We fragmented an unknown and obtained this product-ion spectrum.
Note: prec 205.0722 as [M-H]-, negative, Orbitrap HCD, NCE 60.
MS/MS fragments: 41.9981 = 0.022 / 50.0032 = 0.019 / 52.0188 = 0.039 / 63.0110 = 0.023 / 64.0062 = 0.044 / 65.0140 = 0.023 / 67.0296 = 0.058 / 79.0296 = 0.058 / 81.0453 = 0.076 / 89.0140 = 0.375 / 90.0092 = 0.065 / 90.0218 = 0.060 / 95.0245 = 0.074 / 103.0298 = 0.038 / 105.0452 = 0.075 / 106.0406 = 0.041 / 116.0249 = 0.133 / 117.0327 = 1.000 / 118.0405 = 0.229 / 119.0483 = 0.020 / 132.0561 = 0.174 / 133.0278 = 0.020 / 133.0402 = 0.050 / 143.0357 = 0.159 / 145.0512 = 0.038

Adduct [M-H]- -> M = 205.0722 + 1.0073 = 206.0795 Da
Exam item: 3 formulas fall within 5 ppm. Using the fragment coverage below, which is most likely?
C9H18OS2 -2.1 ppm, 0%
C8H14O6 +2.1 ppm, 0%
C9H10N4O2 -4.4 ppm, 100%
The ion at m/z 117.0327 discriminates the candidates: C9H10N4O2 gives C6H3N3-, while C8H14O6 offers no subformula.
Formula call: C9H10N4O2 | -4.4 ppm | RDBE 7
Explained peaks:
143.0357 C7H3N4-, loss of C2H6O2
132.0561 C7H6N3-, loss of C2H3NO2
118.0405 C6H4N3-, loss of C3H5NO2
117.0327 C6H3N3-, loss of C3H6NO2
89.0140 C5HN2-, loss of C4H8N2O2
The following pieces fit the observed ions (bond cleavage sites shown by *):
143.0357 *Cn1ccc(-c2cnn(*)c2)n1
All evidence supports C9H10N4O2 with the connectivity Cn1cc(-c2ccn(CC(=O)O)n2)cn1.
